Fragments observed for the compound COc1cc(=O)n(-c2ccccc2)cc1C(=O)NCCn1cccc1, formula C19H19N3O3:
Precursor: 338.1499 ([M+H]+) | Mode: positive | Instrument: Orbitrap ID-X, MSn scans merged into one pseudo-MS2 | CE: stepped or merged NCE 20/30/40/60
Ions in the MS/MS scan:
#Ion m/z,norm. int.,label
51.0229,8,C4H3+
69.0334,14,
75.0229,7,C6H3+
77.0385,19,C6H5+
95.0491,14,
104.0493,24,
125.0232,13,
128.0494,30,
140.0494,9,C10H6N+
146.0598,26,
185.0471,6,C11H7NO2+
190.0496,5,
196.0393,26,C12H6NO2+
213.0658,8,C12H9N2O2+
214.0499,7,C12H8NO3+
228.0656,100,C13H10NO3+
257.0921,24,C14H13N2O3+
320.1394,14,C19H18N3O2+
338.1498,40,C19H20N3O3+
